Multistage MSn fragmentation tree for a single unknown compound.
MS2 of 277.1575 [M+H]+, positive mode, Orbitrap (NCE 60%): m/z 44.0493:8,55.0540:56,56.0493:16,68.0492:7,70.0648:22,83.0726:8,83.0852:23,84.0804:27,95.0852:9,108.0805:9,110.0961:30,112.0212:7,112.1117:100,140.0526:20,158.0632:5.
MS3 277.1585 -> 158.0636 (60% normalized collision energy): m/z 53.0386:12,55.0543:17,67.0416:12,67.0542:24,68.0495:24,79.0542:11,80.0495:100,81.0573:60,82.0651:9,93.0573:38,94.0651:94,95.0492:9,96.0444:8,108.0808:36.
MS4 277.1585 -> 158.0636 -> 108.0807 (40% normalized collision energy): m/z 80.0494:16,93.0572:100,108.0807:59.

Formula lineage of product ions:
C12H25N2O3S+ -(C5H13NO2)-> C7H12NOS+ -(H2OS)-> C7H10N+
Formula	C12H24N2O3S
Smiles	CCC1CN(S(=O)(=O)C(C)C)CCC1NC(C)=O
